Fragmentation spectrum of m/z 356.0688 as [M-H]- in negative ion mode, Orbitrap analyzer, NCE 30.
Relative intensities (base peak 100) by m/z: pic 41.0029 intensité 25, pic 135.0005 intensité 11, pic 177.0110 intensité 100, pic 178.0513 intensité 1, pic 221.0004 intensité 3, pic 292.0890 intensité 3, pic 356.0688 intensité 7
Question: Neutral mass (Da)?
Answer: 357.0768
Question: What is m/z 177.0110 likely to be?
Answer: C10H6ClO-
Question: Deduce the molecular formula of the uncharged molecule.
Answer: C19H16ClNO4
Question: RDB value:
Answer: 12
Question: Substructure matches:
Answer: amide; methoxy; benzene ring; furan; aryl chloride
Question: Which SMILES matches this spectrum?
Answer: COc1cc(NC(=O)c2ccc(-c3ccc(Cl)cc3)o2)cc(OC)c1
